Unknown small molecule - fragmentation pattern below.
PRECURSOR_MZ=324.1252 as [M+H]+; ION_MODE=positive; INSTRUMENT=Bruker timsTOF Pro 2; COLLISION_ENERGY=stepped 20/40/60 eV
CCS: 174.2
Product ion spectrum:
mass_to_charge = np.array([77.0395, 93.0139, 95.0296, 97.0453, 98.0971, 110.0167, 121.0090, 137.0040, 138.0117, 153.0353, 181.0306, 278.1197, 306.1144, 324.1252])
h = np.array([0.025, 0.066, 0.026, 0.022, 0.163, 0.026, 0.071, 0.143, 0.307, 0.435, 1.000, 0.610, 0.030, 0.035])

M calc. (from [M+H]+): 324.1252 - 1.0073 = 323.1179 Da
Elemental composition C16H18FNO5 (+3.2 ppm, RDBE 8), picked from 45 formulas within 10 ppm.
MS2 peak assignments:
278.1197 C15H17FNO3+, loss of formic acid (or H2O + CO) (CH2O2)
181.0306 C9H6FO3+, loss of C7H13NO2
153.0353 C8H6FO2+, loss of C8H13NO3
138.0117 C7H3FO2+, loss of C9H16NO3
98.0971 C6H12N+, loss of C10H7FO5
The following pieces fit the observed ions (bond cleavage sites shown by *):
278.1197 *C1C(C)CCCN1C(=O)c1cc(F)cc(C(=O)OC)c1
181.0306 *C(=O)c1cc(F)cc(C(=O)OC)c1
153.0353 *c1cc(F)cc(C(=O)OC)c1
138.0117 *OC(=O)c1cc(*)cc(F)c1
With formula C16H18FNO5, the structure that explains the spectrum is COC(=O)c1cc(F)cc(C(=O)N2CCCC(C)C2C(=O)O)c1.
